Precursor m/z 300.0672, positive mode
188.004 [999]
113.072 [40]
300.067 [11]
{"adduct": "[M+H]+", "candidate_formulas": "C13H15Cl2N3O (+2.4 ppm), C14H15F2NS2 (-4.9 ppm), C19H9NO3 (+5.6 ppm), C11H10F5NO3 (+6.2 ppm), C13H14FNO4S (-9.5 ppm); 53 CHNOPSFCl formulas within 10 ppm", "formula": "C13H15Cl2N3O", "smiles": "Cc1ccc(Cl)c(NCc2nc(C(C)C)no2)c1Cl", "instrument": "Bruker timsTOF Pro 2", "collision_energy": "20 eV", "ccs": "165.3"}
